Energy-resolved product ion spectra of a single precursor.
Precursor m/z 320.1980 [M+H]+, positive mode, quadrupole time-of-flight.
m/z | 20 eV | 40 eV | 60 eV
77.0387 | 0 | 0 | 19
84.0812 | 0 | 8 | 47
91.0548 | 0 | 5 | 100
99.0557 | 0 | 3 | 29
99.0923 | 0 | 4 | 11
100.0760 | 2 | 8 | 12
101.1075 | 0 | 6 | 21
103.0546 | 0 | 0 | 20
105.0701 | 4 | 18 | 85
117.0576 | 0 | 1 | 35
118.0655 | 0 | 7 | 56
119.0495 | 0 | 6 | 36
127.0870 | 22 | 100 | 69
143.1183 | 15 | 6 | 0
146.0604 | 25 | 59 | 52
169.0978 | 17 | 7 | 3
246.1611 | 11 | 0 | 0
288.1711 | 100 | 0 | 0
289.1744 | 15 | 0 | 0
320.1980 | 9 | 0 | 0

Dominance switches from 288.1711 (C16H22N3O2+) to 91.0548 (C7H7+) across the collision energy range.
1. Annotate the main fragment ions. 288.1711 C16H22N3O2+, 246.1611 C14H20N3O+, 169.0978 C8H13N2O2+, 146.0604 C9H8NO+, 143.1183 C7H15N2O+, 127.0870 C6H11N2O+, 119.0495 C8H7O+, 118.0655 C8H8N+
2. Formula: C17H25N3O3
3. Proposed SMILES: COCc1ccccc1CNC(=O)N1CCCN(C(C)=O)CC1
